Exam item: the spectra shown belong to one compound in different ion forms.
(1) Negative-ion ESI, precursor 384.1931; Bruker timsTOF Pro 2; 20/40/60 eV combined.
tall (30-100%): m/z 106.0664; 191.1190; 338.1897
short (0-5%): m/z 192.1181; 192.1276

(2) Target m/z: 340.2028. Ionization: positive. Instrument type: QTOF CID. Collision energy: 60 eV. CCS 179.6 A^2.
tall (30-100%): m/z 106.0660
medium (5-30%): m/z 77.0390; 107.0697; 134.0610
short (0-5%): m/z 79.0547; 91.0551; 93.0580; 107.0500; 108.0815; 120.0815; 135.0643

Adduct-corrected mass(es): 339.1949 from 384.1931 as [M+HCOO]-, 339.1955 from 340.2028 as [M+H]+.
{"formula": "C20H25N3O2", "fragments": "from the [M+H]+ precursor, 134.0610 C8H8NO+, 106.0660 C7H8N+, 79.0547 C6H7+, 77.0390 C6H5+", "smiles": "CC(=O)Nc1ccc(CNc2ccc(C(=O)NC(C)C)c(C)c2)cc1"}
